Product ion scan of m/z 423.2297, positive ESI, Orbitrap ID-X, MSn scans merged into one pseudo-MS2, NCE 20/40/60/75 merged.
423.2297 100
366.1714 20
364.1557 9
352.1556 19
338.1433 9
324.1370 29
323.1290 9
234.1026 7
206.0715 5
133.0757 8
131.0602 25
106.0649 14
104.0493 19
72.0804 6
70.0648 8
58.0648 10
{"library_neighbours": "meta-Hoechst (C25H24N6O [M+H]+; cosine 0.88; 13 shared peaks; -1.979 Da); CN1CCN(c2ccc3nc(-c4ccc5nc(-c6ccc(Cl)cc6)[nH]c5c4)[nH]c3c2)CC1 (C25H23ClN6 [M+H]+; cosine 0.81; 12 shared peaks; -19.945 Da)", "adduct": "[M+H]+", "neutral_mass": "422.2219", "formula": "C26H26N6", "fragments": "366.1714 C23H20N5+; 352.1556 C22H18N5+; 324.1370 C21H16N4+", "smiles": "Cc1ccc(-c2nc3ccc(-c4nc5ccc(N6CCN(C)CC6)cc5[nH]4)cc3[nH]2)cc1"}
